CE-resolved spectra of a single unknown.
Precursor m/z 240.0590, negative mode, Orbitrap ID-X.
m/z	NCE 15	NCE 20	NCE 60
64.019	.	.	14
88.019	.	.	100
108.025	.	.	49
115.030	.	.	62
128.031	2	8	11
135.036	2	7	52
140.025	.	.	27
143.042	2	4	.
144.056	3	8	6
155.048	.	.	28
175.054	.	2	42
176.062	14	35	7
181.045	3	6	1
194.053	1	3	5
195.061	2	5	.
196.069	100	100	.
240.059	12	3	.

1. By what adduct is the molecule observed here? [M-H]-
2. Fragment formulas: 196.069 C9H8F2N3-; 176.062 C9H7FN3-; 175.054 C9H6FN3-; 155.048 C9H5N3-; 140.025 C8H2N3-; 115.030 C7H3N2-
3. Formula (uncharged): C10H9F2N3O2
4. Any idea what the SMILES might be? n1(CC(=O)O)nc(C)c2ccc(C(F)F)nc21
